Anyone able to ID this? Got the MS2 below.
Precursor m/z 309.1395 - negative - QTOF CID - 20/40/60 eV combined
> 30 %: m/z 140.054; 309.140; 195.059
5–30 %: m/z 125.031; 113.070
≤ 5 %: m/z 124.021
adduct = [M-H]-
formula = C14H22N4O2S
smiles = n1c(C(C)(C)C)csc1CNC(=O)N1CC(=O)NC(C)C1
